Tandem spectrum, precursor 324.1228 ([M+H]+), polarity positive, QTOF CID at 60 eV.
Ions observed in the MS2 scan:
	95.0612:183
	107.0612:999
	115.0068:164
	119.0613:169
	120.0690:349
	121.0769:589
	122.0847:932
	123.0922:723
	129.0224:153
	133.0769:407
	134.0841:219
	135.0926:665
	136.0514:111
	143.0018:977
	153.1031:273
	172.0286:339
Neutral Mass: 323.1149
Precursor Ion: C14H19ClN5O2+
Formula: C14H18ClN5O2
Groups: methoxy; aniline nitrogen; imidazole; pyrimidine; aryl chloride
Smiles: COc1ncc(Cl)c(NCC2CCOC2c2nccn2C)n1
Name: 5-chloro-2-methoxy-N-{[(2R,3S)-2-(1-methyl-1H-imidazol-2-yl)oxolan-3-yl]methyl}pyrimidin-4-amine
